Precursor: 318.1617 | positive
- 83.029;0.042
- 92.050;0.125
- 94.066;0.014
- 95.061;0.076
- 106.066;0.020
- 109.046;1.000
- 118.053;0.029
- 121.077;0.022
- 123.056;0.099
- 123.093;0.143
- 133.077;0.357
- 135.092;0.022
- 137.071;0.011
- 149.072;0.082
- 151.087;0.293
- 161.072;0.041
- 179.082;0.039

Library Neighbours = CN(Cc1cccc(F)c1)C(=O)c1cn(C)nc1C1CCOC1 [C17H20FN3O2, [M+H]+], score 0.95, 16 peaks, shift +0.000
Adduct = [M+H]+
Candidate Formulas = C19H24ClNO (-0.7 ppm), C17H20FN3O2 (+1.5 ppm), C11H25ClFN3O4 (+8.4 ppm); 30 CHNOPSFCl formulas within 10 ppm
Formula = C17H20FN3O2
Fragments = 179.082 C9H11N2O2+; 109.046 C7H6F+
Smiles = Cn1cc(C(=O)N(C)Cc2ccc(F)cc2)c(C2CCOC2)n1
Instrument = Bruker timsTOF Pro 2
Collision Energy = 40 eV
Ccs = 173.7
